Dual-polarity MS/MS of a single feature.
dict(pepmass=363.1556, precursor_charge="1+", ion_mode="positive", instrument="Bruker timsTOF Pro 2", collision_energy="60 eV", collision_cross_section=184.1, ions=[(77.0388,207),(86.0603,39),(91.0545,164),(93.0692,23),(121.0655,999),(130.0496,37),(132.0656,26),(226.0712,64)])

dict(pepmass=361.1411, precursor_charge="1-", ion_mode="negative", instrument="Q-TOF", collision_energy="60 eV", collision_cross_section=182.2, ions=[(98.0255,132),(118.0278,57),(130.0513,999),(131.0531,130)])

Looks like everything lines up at 362.1483 from 363.1556 as [M+H]+, 362.1484 from 361.1411 as [M-H]- neutral.
formula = C18H22N2O6
fragments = from the [M+H]+ precursor, 226.0712 C10H12NO5+, 121.0655 C8H9O+, 91.0545 C7H7+, 86.0603 C4H8NO+, 77.0388 C6H5+
smiles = COc1ccc(CN2CC(C(=O)N3CCOC(C(=O)O)C3)CC2=O)cc1
